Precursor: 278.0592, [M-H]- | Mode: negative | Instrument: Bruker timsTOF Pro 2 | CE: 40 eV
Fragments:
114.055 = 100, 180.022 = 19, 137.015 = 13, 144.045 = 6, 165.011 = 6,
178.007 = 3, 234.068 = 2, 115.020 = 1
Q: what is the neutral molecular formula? C14H14ClNO3
What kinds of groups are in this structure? carboxylic acid; amide; benzene ring; pyrrolidine; aryl chloride
Assigned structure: O=C(O)C1CCN(C(=O)C2Cc3ccc(Cl)cc32)C1
